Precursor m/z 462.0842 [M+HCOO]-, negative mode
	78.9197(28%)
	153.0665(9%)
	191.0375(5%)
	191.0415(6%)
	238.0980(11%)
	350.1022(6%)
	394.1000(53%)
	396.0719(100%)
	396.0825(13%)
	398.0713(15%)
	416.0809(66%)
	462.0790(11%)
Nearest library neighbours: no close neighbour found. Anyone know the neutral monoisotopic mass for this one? 417.0863. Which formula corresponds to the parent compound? C17H22BrF2N3O2. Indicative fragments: 78.9197 = bromide. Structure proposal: C(=O)(NC1CCN(c2ccccc2Br)C1)C1COCCN1CC(F)F. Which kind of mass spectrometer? Bruker timsTOF Pro 2. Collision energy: stepped 20/40/60 eV. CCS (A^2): 196.3.
